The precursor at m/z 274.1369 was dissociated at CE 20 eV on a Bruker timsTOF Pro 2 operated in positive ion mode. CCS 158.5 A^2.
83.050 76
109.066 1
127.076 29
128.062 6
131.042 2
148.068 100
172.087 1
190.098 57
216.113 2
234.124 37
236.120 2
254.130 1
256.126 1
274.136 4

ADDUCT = [M+H]+
CANDIDATE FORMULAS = C15H19N3S (-1.3 ppm), C12H17F2N3O2 (+2.7 ppm), C17H20ClN (+4.4 ppm), C15H16FN3O (+6.9 ppm), C7H20FN5O3S (+9.3 ppm); 14 CHNOPSFCl formulas within 10 ppm
FORMULA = C12H17F2N3O2
PRECURSOR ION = C12H18F2N3O2+
FRAGMENTS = 190.098 C10H12N3O+, 148.068 C5H8F2N3+, 83.050 C5H7O+
SMILES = Cc1[nH]nc(C(F)F)c1NC(=O)CC1CCOCC1
